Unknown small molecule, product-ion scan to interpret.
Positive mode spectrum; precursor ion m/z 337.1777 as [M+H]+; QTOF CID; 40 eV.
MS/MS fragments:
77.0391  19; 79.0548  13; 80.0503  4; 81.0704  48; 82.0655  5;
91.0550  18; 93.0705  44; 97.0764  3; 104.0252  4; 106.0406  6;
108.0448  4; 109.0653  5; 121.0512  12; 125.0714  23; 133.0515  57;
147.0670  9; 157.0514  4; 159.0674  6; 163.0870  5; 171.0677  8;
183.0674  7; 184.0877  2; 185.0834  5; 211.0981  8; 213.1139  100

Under [M+H]+, neutral M equals 337.1777 - 1.0073 = 336.1704 Da.
formula_candidates=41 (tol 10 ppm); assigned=C18H20N6O; error=+1.7 ppm; rdbe=12
Annotated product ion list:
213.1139 C12H13N4+, loss of C6H8N2O
133.0515 C6H5N4+, loss of C12H16N2O
125.0714 C6H9N2O+, loss of C12H12N4
93.0705 C7H9+, loss of C11H12N6O
81.0704 C6H9+, loss of C12H12N6O
Matched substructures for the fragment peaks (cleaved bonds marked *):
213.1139 *C12CCCC1CN(c1cnc(C#N)cn1)C2
125.0714 *c1nc(CC2CC2)no1
The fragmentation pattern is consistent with N#Cc1cnc(N2CC3CCCC3(c3nc(CC4CC4)no3)C2)cn1, formula C18H20N6O.
